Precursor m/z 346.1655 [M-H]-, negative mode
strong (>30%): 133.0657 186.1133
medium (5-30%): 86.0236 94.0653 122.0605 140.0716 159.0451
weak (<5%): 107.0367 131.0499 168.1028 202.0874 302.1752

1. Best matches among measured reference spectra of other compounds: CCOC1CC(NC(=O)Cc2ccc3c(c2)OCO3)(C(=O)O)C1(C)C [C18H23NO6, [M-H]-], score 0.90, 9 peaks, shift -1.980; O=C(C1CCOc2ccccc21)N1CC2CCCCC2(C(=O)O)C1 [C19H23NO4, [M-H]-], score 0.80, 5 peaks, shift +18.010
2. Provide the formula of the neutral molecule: C19H25NO5
3. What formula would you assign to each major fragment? 186.1133 C9H16NO3-; 140.0716 C7H10NO2-; 133.0657 C9H9O-; 122.0605 C7H8NO-; 94.0653 C6H8N-
4. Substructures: carboxylic acid, amide, benzene ring
5. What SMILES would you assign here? CCOC1CC(NC(=O)C2CCOc3ccccc32)(C(=O)O)C1(C)C
6. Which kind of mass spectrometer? Bruker timsTOF Pro 2
7. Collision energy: 40 eV
8. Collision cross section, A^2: 187.8
